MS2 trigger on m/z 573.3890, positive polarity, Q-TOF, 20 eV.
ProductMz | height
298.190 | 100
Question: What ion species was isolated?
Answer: [2M+Na]+
Question: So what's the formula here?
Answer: C16H25N3O
Question: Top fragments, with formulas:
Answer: 298.190 C16H25N3NaO+
